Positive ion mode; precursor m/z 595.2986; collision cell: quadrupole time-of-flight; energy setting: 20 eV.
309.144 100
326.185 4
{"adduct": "[2M+Na]+", "formula": "C14H18N6O", "precursor_ion": "C28H36N12NaO2+", "fragments": "309.144 C14H18N6NaO+"}
